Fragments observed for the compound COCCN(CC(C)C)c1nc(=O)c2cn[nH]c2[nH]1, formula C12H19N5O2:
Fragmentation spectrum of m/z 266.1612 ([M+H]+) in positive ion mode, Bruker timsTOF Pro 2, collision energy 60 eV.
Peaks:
strong (>30%): 134.035 135.031 [C5H3N4O+]
medium (5-30%): 69.045 79.029 81.045 94.040 106.041 110.035 122.072 136.050 161.046 [C7H5N4O+] 178.072 [C7H8N5O+]
weak (<5%): 67.005 93.045 109.027 122.035
CCS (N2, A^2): 159.9
